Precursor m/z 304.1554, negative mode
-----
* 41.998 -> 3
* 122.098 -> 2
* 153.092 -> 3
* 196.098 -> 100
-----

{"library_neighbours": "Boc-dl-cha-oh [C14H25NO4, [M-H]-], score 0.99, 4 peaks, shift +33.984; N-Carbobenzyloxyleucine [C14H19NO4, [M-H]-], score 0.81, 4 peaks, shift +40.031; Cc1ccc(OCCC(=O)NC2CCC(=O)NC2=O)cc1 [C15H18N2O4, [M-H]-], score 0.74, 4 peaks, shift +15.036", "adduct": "[M-H]-", "formula": "C17H23NO4", "fragments": "196.098 C10H14NO3-", "rdbe": "7", "smiles": "c1cccc(COC(=O)NC(CC2CCCCC2)C(=O)O)c1", "instrument": "Orbitrap ID-X", "collision_energy": "NCE 20%"}
